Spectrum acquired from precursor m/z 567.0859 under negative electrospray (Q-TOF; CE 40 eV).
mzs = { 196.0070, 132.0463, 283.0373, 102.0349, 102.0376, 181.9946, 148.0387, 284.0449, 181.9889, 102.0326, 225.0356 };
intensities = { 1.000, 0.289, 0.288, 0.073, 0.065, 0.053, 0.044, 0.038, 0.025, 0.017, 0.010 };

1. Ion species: [2M-H]-
2. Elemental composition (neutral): C11H12N2O5S
3. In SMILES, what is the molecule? C(=O)(O)CN(C)S(=O)(=O)c1ccc(C#N)cc1OC
